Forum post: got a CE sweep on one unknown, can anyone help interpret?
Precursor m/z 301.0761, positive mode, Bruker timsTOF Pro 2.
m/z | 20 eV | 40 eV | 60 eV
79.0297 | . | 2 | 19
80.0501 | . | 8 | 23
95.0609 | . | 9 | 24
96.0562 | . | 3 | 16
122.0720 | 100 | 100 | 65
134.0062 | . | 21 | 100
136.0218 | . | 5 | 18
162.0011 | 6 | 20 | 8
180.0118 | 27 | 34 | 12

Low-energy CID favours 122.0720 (C6H8N3+), whereas high-energy CID favours 134.0062 (C7H4NS+).
Adduct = [M+H]+
Formula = C14H12N4O2S
Smiles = O=C(OCCNc1ncccn1)c1cnc2ccsc2c1
Name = 2-[(pyrimidin-2-yl)amino]ethyl thieno[3,2-b]pyridine-6-carboxylate
